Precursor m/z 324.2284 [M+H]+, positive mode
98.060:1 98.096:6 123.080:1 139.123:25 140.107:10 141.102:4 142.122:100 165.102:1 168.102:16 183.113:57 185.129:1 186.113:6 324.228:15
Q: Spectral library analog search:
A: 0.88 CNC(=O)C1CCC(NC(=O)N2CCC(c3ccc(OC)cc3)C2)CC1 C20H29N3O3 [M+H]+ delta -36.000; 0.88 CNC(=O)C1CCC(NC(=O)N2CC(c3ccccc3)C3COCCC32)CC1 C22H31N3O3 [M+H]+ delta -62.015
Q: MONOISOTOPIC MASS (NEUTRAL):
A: 323.2209
Q: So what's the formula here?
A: C17H29N3O3
Q: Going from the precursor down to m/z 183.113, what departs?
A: C8H15NO
Q: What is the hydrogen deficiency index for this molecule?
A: 5
Q: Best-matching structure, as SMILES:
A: CC(=O)N1CCC(NC(=O)N2CCC(C3CCOC3)C2)C(C)C1
Q: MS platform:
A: Orbitrap ID-X
Q: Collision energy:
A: 20% (normalized)
